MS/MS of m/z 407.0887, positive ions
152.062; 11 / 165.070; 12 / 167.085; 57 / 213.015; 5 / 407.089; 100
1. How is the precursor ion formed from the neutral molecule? [M+Na]+
2. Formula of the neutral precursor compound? C24H16O5
3. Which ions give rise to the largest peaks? 213.015 C10H6NaO4+, 167.085 C13H11+, 165.070 C13H9+
4. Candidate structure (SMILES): O=C(OC(C(=O)c1ccccc1)c1ccccc1)c1cc2ccccc2oc1=O
5. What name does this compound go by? 2-oxo-1,2-diphenylethyl 2-oxo-2H-chromene-3-carboxylate
6. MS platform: Orbitrap ID-X
7. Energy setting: merged NCE 20/45/60
